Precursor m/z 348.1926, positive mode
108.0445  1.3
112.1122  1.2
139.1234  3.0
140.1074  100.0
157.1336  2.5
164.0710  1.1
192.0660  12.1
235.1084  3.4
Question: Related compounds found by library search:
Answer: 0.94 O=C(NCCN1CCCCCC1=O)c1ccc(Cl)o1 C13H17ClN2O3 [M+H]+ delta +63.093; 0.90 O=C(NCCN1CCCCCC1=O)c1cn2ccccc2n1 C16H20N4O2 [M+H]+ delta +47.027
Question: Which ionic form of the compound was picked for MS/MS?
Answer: [M+H]+
Question: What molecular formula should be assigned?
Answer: C18H25N3O4
Question: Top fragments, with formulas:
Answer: 235.1084 C12H15N2O3+, 192.0660 C10H10NO3+, 140.1074 C8H14NO+, 139.1234 C8H15N2+
Question: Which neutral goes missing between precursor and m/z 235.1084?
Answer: C6H11NO
Question: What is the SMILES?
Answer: CCC(=O)Nc1ccc(O)c(C(=O)NCCN2CCCCCC2=O)c1
Question: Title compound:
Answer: 2-hydroxy-N-[2-(2-oxoazepan-1-yl)ethyl]-5-propanamidobenzamide
Question: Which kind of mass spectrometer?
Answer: Bruker timsTOF Pro 2
Question: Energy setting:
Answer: 40 eV
Question: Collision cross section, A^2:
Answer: 176.4
